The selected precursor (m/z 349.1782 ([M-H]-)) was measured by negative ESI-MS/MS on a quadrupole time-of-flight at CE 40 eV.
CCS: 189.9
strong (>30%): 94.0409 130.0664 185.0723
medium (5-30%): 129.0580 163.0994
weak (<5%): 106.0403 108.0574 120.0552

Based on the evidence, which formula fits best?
C19H22N6O
What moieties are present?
aniline nitrogen; urea; benzene ring; indole; piperazine
Write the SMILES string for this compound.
O=C(NCCc1cc2ccccc2[nH]1)N1CCN(c2cccnn2)CC1
